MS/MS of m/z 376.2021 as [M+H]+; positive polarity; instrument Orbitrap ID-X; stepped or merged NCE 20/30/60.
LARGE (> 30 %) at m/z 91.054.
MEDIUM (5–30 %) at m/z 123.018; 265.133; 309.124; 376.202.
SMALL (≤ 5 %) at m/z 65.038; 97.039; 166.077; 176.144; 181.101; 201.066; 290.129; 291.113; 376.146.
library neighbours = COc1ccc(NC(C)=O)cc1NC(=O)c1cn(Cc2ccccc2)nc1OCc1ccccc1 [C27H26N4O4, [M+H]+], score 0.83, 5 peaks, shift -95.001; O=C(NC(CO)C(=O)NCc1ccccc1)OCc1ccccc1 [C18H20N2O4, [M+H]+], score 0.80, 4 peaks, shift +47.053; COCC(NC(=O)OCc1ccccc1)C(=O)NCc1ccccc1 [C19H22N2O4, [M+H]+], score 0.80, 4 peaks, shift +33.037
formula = C23H25N3O2
fragments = 290.129 C18H16N3O+, 265.133 C17H17N2O+, 91.054 C7H7+
smiles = c1(C(=O)NC2CCCC2)cn(Cc2ccccc2)nc1OCc1ccccc1
